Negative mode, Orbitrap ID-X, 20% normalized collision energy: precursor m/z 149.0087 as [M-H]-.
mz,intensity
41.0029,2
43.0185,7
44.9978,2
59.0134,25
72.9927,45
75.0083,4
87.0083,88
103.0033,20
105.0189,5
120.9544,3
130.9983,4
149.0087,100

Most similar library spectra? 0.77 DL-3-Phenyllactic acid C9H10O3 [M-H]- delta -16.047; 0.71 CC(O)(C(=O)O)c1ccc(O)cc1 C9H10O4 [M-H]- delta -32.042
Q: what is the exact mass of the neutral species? 150.0164
Which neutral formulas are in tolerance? C4H6O6 (-3.1 ppm)
Chemical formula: C4H6O6
Which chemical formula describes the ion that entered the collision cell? C4H5O6-
Notable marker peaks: 59.0134 = acetate or sugar cross-ring ion
Determine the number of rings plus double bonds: 2
Class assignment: Organic oxygen compounds > Organooxygen compounds > Carbohydrates and carbohydrate conjugates
Natural-product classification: Fatty acids / Fatty Acids and Conjugates
Molecular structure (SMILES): O=C(O)C(O)C(O)C(=O)O
Proposed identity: Tartaric acid
Producer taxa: Punica granatum, Vitis vinifera and 4 more
